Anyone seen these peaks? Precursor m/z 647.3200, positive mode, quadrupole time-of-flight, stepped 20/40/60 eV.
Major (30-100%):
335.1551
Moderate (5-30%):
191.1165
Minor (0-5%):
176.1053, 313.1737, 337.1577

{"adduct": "[2M+Na]+", "neutral_mass": "312.1649", "formula": "C16H22F2N2O2", "precursor_ion": "C32H44F4N4NaO4+", "fragments": "191.1165 C9H16N2NaO+", "groups": "amide, primary amine, benzene ring, pyrrolidine, aryl fluoride", "smiles": "CC(C)C(Oc1ccc(F)cc1F)C(=O)N1CCC(CN)C1"}
